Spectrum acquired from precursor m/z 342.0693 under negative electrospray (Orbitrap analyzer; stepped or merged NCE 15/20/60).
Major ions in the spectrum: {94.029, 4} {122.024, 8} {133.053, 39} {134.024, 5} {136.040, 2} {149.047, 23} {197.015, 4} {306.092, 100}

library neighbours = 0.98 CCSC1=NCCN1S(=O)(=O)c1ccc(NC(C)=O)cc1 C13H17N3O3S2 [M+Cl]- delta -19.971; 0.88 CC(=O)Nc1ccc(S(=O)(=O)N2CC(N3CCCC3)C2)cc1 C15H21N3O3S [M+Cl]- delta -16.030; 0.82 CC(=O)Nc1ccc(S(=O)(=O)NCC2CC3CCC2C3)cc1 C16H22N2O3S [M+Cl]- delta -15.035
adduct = [M+Cl]-
candidate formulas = C14H17N3O3S (+2.7 ppm), C12H19F2N3S2 (+3.4 ppm), C10H16F2N5O2P (-3.5 ppm), C8H19F2N3O5S (-4.7 ppm); 23 CHNOPSFCl formulas within 5 ppm
formula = C14H17N3O3S
fragments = 306.092 C14H16N3O3S-
smiles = CCc1nc(C)cn1S(=O)(=O)c1ccc(NC(C)=O)cc1
